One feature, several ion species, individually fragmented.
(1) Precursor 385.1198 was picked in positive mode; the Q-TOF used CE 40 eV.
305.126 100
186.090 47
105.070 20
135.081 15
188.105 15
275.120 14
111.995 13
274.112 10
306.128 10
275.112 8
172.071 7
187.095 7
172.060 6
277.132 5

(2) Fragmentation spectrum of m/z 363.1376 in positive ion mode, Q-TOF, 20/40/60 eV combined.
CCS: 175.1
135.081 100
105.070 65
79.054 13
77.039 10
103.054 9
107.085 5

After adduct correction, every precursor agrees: 362.1306 from 385.1198 as [M+Na]+, 362.1303 from 363.1376 as [M+H]+.
formula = C18H22N2O4S
fragments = from the [M+H]+ precursor, 135.081 C9H11O+, 105.070 C8H9+, 103.054 C8H7+, 79.054 C6H7+, 77.039 C6H5+
smiles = COc1ccc(C)cc1CN(C)C(=O)c1ccccc1NS(C)(=O)=O
